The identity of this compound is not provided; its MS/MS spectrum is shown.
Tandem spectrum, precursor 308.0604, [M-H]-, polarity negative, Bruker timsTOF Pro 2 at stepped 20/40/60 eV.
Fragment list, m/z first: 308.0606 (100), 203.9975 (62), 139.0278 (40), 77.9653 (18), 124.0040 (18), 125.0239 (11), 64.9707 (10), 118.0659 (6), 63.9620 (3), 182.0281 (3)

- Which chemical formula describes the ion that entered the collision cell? C14H14NO5S-
- Which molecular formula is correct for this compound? C14H15NO5S
- Annotated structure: COC(=O)c1ccc(S(=O)(=O)NCc2ccccc2C)o1
